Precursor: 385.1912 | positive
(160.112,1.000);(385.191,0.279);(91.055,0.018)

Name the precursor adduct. [M+H]+. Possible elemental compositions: C25H24N2O2 (+0.4 ppm), C14H29FN4O5S (-0.9 ppm), C24H29ClO2 (-4.4 ppm); 43 CHNOPSFCl formulas within 5 ppm. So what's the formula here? C25H24N2O2. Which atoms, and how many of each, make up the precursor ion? C25H25N2O2+. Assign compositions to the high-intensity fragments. 160.112 C11H14N+. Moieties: amide, ketone, tertiary amine, benzene ring, pyrrolidine. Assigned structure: c1cccc(C(=O)c2ccccc2NC(=O)C2CCCN2Cc2ccccc2)c1. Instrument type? Orbitrap ID-X. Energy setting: NCE 20%.
